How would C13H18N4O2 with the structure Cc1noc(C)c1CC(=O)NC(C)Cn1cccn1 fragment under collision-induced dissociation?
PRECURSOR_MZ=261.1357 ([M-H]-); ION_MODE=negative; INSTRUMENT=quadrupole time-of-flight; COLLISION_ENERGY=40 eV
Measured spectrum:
             m/z    Rel. Int. [%]
         67.0306            100.0
         69.0351             14.1
         83.0526              3.7
        110.0597             10.5
